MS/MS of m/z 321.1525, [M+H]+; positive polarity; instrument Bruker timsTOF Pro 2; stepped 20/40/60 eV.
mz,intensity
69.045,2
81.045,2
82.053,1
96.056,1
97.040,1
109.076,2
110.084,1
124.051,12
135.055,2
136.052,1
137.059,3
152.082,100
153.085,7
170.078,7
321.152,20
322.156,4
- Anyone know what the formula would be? C16H18F2N4O
- Which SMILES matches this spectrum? N(C(=O)N1CCc2c(F)ccc(F)c2C1)c1cn(C)nc1CC
